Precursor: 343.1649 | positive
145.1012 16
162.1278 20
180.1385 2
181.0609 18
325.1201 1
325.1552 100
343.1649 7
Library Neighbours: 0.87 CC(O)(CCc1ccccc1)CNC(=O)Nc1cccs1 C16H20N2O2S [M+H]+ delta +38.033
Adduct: [M+H]+
Neutral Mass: 342.1580
Candidate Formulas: C19H22N2O4 (-1.0 ppm), C11H24ClFN6O3 (-1.8 ppm), C9H24Cl2N10 (+4.0 ppm), C18H25F2O2P (+4.7 ppm); 28 CHNOPSFCl formulas within 5 ppm
Formula: C19H22N2O4
Rdbe: 10
Smiles: C(CC(C)(O)CNC(=O)Nc1ccc2c(c1)OCO2)c1ccccc1
Instrument: Orbitrap ID-X
Collision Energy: 15% (normalized)
